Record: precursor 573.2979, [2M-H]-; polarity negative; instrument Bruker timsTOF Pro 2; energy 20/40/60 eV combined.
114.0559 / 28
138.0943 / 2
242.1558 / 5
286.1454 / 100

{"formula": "C17H21NO3", "precursor_ion": "C34H41N2O6-", "rdbe": "8", "smiles": "O=C(CC1CC(c2ccccc2)C1)NC1CC(C(=O)O)C1"}
